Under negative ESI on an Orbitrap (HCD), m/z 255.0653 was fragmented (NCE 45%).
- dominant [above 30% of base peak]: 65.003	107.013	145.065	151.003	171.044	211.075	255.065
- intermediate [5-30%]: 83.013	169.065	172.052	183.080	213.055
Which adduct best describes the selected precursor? [M-H]-. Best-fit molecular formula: C15H12O4. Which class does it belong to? Phenylpropanoids and polyketides / Linear 1,3-diarylpropanoids. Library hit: Pinocembrin chalcone. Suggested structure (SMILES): O=C(C=Cc1ccccc1)c1c(O)cc(O)cc1O.
